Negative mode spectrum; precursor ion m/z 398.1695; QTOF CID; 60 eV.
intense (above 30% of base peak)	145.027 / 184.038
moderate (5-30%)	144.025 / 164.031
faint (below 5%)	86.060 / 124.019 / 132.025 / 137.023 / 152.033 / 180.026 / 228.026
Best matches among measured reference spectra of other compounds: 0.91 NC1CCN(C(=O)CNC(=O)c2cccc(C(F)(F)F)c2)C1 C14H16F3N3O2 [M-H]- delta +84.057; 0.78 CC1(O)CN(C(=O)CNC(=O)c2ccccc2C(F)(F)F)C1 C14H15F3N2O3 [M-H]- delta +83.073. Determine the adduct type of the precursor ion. [M-H]-. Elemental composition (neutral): C19H24F3N3O3. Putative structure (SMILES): O1CCN(CC2CCN(C(=O)CNC(=O)c3ccc(C(F)(F)F)cc3)C2)CC1.
